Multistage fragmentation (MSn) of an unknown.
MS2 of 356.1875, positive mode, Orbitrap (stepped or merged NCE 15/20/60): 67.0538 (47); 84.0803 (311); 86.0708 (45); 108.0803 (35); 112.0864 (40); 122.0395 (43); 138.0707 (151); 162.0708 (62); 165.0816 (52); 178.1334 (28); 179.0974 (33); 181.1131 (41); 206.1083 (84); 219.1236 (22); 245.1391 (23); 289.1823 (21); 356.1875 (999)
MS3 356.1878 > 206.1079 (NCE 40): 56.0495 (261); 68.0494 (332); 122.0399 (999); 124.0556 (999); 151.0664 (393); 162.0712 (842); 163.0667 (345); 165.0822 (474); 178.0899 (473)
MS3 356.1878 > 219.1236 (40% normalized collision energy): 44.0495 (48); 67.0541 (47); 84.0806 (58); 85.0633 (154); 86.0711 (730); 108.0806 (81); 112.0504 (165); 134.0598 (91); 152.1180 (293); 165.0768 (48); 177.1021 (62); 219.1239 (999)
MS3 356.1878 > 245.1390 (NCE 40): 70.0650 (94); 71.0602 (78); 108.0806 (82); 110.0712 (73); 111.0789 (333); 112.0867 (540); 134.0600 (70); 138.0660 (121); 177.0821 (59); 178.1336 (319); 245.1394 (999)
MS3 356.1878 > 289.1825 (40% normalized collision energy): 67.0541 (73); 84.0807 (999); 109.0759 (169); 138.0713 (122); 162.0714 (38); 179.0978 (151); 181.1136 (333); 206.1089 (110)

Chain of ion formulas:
C19H23FN5O+ -(C8H10N2O)-> C11H13FN3+
C19H23FN5O+ -(C8H8FN)-> C11H15N4O+
C19H23FN5O+ -(C6H6FN)-> C13H17N4O+
C19H23FN5O+ -(C3HNO)-> C16H22FN4+
Adduct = [M+H]+
Formula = C19H22FN5O
Smiles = N#CC1C(=O)NC(N2CCN(c3ccccc3F)CC2)=NC12CCCC2
